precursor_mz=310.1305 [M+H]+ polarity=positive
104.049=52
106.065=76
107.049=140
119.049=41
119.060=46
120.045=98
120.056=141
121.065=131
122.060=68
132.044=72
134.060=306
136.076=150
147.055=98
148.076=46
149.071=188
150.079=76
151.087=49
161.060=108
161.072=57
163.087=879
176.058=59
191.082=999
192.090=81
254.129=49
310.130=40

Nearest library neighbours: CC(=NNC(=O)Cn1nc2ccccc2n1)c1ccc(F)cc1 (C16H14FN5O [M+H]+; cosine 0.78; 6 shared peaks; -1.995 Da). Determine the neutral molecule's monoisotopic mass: 309.1226. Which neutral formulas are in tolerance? C13H24FNO2S2 (-0.1 ppm), C13H16FN5O3 (-1.6 ppm), C16H15N5O2 (+2.1 ppm), C12H23NO6S (-4.5 ppm); 17 CHNOPSFCl formulas within 5 ppm. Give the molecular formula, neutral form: C16H15N5O2. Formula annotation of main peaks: 191.082 C10H11N2O2+; 163.087 C9H11N2O+; 134.060 C8H8NO+. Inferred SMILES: COc1ccccc1C=NNC(=O)Cn1nc2ccccc2n1. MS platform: Orbitrap ID-X. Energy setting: NCE 30.
